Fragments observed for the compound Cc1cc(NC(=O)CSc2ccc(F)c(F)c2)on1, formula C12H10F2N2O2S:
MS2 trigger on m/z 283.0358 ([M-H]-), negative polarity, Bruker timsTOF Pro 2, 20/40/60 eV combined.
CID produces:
73.0083   3 <C6H->; 93.0147   13 <C6H2F->; 97.0408   9 <C4H5N2O->; 113.0214   34 <C6H3F2->; 144.9930   100 <C6H3F2S->; 156.9926   8 <C7H3F2S->; 159.0087   12 <C7H5F2S->; 184.9878   90 <C8H3F2OS->; 202.0141   3 <C8H6F2NOS->; 209.0533   6; 283.0370   25 <C12H9F2N2O2S->
